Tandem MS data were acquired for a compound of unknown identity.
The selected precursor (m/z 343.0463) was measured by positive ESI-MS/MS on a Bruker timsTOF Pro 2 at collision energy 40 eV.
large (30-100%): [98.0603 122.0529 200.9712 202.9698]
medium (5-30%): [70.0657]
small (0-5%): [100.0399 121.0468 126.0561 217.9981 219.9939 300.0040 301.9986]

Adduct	[M+H]+
Neutral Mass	342.0379
Diagnostic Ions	70.0657 = pyrrolinium (proline/pyrrolidine immonium)
Formula	C14H16BrFN2O2
Smiles	CN1CC(C(=O)NCCc2ccc(F)c(Br)c2)CC1=O
